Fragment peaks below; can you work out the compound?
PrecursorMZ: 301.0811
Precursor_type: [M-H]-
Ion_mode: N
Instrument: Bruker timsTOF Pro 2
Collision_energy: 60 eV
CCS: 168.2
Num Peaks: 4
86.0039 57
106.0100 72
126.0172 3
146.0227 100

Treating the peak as [M-H]- leaves a neutral of 301.0811 + 1.0073 = 302.0884 Da.
10 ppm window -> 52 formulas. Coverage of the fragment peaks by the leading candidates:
C13H13F3N2O3 +1.8 ppm, 100%
C9H12F2N8S +3.3 ppm, 100%
C11H10F4N6 -6.4 ppm, 100%
C13H13F3N2O3 and C11H10F4N6 explain the fragments about equally well. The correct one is C13H13F3N2O3 (+1.8 ppm, RDBE 7).
Top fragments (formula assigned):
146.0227 C6H3F3N-, loss of C7H9NO3
106.0100 C6HFN-, loss of C7H11F2NO3
Cleaved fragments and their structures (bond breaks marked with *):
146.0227 *Nc1cc(F)c(F)c(F)c1
The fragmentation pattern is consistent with O=C(Nc1cc(F)c(F)c(F)c1)C(=O)NC1CCOCC1, formula C13H13F3N2O3.
